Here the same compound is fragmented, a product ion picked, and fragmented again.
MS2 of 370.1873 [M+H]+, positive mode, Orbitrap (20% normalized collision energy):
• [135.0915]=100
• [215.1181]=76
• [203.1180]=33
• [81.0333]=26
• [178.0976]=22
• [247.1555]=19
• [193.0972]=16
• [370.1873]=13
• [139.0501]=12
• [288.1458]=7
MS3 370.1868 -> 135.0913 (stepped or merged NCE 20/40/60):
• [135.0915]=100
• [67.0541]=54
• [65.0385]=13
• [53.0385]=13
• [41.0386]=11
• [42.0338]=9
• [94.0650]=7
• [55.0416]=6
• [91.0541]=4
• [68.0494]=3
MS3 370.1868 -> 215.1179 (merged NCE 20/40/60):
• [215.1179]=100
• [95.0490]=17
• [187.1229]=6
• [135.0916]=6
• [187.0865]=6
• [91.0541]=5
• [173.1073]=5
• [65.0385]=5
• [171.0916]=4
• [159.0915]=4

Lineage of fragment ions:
C19H24N5O3+ -(C11H13N3O3)-> C8H11N2+
C19H24N5O3+ -(C6H9N3O2)-> C13H15N2O+
- Best-fit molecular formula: C19H23N5O3
- Translate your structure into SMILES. COc1nn(C)cc1C(=O)N(Cc1ccco1)Cc1nn(C)c2c1CCC2
